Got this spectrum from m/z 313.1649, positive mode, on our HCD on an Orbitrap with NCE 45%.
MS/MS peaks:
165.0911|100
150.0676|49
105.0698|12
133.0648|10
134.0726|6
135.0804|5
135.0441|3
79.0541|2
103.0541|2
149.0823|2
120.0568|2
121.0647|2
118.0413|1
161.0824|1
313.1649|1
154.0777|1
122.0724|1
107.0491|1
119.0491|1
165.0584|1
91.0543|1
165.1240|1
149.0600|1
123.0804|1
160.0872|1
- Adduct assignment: [M+H]+
- How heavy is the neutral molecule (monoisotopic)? 312.1586
- Possible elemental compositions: C17H28OS2 (-1.7 ppm), C17H20N4O2 (-3.2 ppm), C10H25FN6S2 (+3.2 ppm), C9H22ClFN8O (-4.1 ppm); 16 CHNOPSFCl formulas within 5 ppm
- Molecular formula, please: C17H20N4O2
- Looking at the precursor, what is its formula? C17H21N4O2+
- Top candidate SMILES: COc1ccc(CCNc2nccn3nc(C)cc23)cc1OC
